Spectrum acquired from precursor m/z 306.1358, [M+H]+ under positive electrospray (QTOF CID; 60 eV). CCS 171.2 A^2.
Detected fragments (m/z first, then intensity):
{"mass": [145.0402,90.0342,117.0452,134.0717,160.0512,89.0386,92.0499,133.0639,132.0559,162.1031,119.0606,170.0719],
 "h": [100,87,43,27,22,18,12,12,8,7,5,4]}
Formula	C17H15N5O
Smiles	CCn1c(NC(=O)c2n[nH]c3ccccc23)nc2ccccc21
Name	N-(1-ethyl-1H-1,3-benzodiazol-2-yl)-1H-indazole-3-carboxamide
